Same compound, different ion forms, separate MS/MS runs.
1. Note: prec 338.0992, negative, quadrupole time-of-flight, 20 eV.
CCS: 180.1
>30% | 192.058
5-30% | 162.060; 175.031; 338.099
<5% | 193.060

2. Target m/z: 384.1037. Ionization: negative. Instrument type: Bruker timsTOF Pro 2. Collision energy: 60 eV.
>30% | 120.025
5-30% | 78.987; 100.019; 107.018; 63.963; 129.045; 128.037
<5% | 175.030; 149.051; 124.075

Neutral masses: 339.1065 from 338.0992 as [M-H]-, 339.1055 from 384.1037 as [M+HCOO]-.
Formula	C15H18FN3O3S
Fragments	from the [M+HCOO]- precursor, 120.025 C7H3FN-; 107.018 C3H7O2S-; 100.019 C7H2N-; 78.987 CH3O2S-; 63.963 O2S-
Smiles	CC1CCC(NC(=O)NCc2ccc(C#N)c(F)c2)CS1(=O)=O
